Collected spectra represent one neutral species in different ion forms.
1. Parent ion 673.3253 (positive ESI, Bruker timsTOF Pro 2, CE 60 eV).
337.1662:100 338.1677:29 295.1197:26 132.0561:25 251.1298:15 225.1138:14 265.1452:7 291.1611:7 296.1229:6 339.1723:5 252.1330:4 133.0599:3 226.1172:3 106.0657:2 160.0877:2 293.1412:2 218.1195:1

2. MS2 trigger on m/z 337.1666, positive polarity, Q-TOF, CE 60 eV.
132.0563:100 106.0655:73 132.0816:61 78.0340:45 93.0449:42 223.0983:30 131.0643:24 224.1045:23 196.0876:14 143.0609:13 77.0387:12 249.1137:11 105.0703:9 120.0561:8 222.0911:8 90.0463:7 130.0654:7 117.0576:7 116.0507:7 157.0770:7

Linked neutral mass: 336.1590 from 673.3253 as [2M+H]+; 336.1593 from 337.1666 as [M+H]+
Neutral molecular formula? C19H20N4O2
Identify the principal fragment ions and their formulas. from the [2M+H]+ precursor, 337.1662 C19H21N4O2+; 295.1197 C16H15N4O2+; 251.1298 C15H15N4+; 225.1138 C13H13N4+; 132.0561 C7H6N3+
Please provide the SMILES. C=CCOC(C)C(=O)Nc1ccc(Cc2nnc3ccccn23)cc1
